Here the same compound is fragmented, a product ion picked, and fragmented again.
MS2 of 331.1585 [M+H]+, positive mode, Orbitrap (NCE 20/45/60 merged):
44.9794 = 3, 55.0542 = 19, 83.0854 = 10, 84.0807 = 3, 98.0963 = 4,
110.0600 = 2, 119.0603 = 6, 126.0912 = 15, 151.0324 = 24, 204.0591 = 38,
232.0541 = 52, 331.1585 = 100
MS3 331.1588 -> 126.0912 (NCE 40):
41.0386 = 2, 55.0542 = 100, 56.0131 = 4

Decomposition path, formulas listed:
C17H23N4OS+ -(C10H11N3S)-> C7H12NO+
Question: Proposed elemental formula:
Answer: C17H22N4OS
Question: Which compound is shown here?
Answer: 4-METHYL-N-[4-METHYL-5-(4-METHYLPIPERIDINE-1-CARBONYL)-1,3-THIAZOL-2-YL]PYRIDIN-2-AMINE
Question: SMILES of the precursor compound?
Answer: Cc1ccnc(Nc2nc(C)c(C(=O)N3CCC(C)CC3)s2)c1
